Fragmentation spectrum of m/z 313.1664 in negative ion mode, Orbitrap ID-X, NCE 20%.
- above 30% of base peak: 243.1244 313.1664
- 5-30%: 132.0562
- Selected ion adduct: [M-H]-
- What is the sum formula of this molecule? C17H22N4O2
- Which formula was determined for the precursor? C17H21N4O2-
- rdbe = 9
- Groups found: amide; benzene ring; piperidine; imidazole
- Structural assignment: CCCC(=O)N1CCCCC1C(=O)Nc1nc2ccccc2[nH]1
